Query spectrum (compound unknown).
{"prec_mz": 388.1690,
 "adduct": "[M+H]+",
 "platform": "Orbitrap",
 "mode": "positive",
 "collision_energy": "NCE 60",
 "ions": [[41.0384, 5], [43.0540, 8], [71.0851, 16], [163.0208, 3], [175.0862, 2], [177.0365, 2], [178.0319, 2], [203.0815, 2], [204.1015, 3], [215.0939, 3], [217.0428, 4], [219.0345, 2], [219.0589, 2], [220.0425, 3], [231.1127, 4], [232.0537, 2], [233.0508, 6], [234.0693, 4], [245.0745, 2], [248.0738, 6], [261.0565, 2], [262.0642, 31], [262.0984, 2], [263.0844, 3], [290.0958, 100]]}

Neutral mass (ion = [M+H]+): 388.1690 - 1.0073 = 387.1617 Da.
A 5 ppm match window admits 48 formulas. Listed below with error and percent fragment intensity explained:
C20H25N3O3S +0.2 ppm, 100%
C12H21N9O6 +0.6 ppm, 96%
C10H23F2N9O3S +1.2 ppm, 95%
C15H26ClN7OS +2.4 ppm, 96%
C14H26N7O2PS +2.8 ppm, 100%
Equal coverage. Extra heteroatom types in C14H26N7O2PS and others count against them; C20H25N3O3S stands (+0.2 ppm, RDBE 10).
Formulas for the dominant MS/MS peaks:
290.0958 C14H16N3O2S+, loss of C6H10O
262.0642 C12H12N3O2S+, loss of C8H14O
234.0693 C11H12N3OS+, loss of C9H14O2
233.0508 C12H11NO2S+, loss of C8H15N2O
217.0428 C11H9N2OS+, loss of C9H17NO2
71.0851 C5H11+, loss of C15H15N3O3S
43.0540 C3H7+, loss of C17H19N3O3S
41.0384 C3H5+, loss of C17H21N3O3S
Possible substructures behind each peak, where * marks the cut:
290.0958 *Nc1nc(-c2ccc3c(c2)N(CC)C(=O)CO3)c(C)s1
262.0642 *Nc1nc(-c2ccc3c(c2)N(*)C(=O)CO3)c(C)s1
71.0851 *C(CC)CC
The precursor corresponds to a C20H25N3O3S species with structure CCC(CC)C(=O)Nc1nc(-c2ccc3c(c2)N(CC)C(=O)CO3)c(C)s1.
